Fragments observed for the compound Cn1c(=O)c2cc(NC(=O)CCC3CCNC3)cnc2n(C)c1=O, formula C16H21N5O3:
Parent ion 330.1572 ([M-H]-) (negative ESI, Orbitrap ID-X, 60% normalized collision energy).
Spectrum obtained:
above 30% of base peak | 190.049 217.036
5-30% | 145.065 160.015 205.072
below 5% | 41.998
